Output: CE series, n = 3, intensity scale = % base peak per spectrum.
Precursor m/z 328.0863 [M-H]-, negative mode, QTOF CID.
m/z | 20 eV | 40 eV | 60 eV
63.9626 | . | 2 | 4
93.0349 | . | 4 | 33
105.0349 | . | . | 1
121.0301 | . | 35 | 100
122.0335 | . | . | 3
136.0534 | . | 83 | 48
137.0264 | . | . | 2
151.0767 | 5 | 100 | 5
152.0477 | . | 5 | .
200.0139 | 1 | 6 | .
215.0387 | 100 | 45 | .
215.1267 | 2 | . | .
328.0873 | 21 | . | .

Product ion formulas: 215.0387 C9H11O4S-, 151.0767 C9H11O2-, 136.0534 C8H8O2-
Proposed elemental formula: C14H19NO6S
Propose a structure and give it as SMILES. COc1cc(C)c(S(=O)(=O)N2CCCC2C(=O)O)cc1OC
